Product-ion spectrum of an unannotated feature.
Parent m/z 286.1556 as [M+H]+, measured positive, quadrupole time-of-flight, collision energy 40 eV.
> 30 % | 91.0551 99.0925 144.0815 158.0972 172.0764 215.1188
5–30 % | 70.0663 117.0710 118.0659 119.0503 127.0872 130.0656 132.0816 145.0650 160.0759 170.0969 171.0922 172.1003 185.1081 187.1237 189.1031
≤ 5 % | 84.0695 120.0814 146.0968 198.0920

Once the [M+H]+ adduct is accounted for, M = 286.1556 - 1.0073 = 285.1483 Da.
For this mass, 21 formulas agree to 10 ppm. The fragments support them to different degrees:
C7H21FN7O2P +1.7 ppm, 88%
C16H19N3O2 +2.1 ppm, 98%
C9H16FN9O +7.5 ppm, 98%
Candidate C16H19N3O2 preferred (+2.1 ppm, RDBE 9); candidates such as C9H16FN9O achieve the same coverage only with more heteroatom kinds.
What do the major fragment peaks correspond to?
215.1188 C13H15N2O+, loss of C3H5NO
172.0764 C11H10NO+, loss of C5H10N2O
144.0815 C10H10N+, loss of C6H10N2O2
99.0925 C5H11N2+, loss of C11H9NO2
91.0551 C7H7+, loss of C9H13N3O2
Candidate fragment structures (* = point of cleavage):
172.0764 *Cc1cc(-c2ccc(C)cc2)no1
91.0551 *c1ccc(C)cc1
Structure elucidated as Cc1ccc(-c2cc(CN3CCNC(=O)C3C)on2)cc1; its formula is C16H19N3O2.
